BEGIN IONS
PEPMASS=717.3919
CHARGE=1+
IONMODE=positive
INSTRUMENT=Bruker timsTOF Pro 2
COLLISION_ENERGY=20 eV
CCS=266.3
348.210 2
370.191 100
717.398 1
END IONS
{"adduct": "[2M+Na]+", "formula": "C19H26FN3O2"}
